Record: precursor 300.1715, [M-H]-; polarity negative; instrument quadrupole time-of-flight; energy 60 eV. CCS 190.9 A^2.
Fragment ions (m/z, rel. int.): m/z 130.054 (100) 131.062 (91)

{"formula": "C17H23N3O2", "fragments": "131.062 C8H7N2-, 130.054 C8H6N2-", "smiles": "C1CCCC(CCNC(=O)Cc2ccc3[nH]ncc3c2)C1O"}
